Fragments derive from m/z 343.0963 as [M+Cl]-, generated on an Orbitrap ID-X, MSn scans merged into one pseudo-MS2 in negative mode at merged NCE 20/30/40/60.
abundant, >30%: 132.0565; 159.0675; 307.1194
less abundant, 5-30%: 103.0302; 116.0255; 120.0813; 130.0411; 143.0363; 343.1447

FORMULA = C17H16N4O2
GROUPS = alcohol; benzene ring; pyridine; pyrimidine
SMILES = OC(CNc1ncnc2ncccc12)c1ccc2c(c1)CCO2
